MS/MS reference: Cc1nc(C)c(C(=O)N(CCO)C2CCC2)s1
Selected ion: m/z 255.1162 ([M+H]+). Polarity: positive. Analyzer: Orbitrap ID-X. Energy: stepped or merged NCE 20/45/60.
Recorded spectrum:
44.9792 42
55.0540 142 C4H7+
70.0648 33 C4H8N+
70.9947 136
73.0104 97
88.0755 26 C4H10NO+
98.0963 46 C6H12N+
112.0213 64 C5H6NS+
114.0369 362 C5H8NS+
116.1068 23 C6H14NO+
140.0163 278 C6H6NOS+
156.0475 33
227.0850 67 C10H15N2O2S+
255.1161 999 C12H19N2O2S+
